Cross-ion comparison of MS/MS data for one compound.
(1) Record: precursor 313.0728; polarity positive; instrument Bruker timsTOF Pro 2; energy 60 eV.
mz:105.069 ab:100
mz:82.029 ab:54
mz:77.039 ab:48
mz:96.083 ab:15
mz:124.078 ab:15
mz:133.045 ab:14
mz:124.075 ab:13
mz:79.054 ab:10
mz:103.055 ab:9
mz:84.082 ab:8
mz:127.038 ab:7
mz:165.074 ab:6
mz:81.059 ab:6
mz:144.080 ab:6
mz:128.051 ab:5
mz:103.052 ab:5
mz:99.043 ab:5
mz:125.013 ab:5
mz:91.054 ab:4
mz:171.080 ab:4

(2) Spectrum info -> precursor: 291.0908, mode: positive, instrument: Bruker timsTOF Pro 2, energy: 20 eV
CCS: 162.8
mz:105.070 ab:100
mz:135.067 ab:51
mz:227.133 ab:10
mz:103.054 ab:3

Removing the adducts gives 290.0836 from 313.0728 as [M+Na]+, 290.0835 from 291.0908 as [M+H]+.
- Assigned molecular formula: C13H14N4O2S
- Assign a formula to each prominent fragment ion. from the [M+Na]+ precursor, 105.069 C8H9+, 103.055 C8H7+, 91.054 C7H7+, 79.054 C6H7+, 77.039 C6H5+
- Best-matching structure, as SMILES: Cc1cccc(CS(=O)(=O)Nc2[nH]nc(C)c2C#N)c1
- What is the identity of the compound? N-(4-cyano-3-methyl-1H-pyrazol-5-yl)-1-(3-methylphenyl)methanesulfonamide
